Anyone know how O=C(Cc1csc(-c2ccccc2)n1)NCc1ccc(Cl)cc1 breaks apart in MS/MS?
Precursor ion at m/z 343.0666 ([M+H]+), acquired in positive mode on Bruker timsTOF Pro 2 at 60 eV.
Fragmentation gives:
70.995 ... 139 | 89.039 ... 216 "C7H5+" | 99.000 ... 105 | 104.050 ... 147 "C7H6N+" | 125.016 ... 1000 "C7H6Cl+" | 174.038 ... 75 "C10H8NS+"
CCS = 185.1
